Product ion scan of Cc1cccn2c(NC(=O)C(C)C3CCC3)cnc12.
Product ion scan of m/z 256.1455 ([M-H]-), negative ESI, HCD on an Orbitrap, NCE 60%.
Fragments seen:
41.998 : 9.8 = CNO-
81.034 : 10.6 = C5H5O-
145.065 : 8.0
146.072 : 100.0 = C8H8N3-
172.051 : 57.8 = C9H6N3O-
228.114 : 35.2 = C13H14N3O-
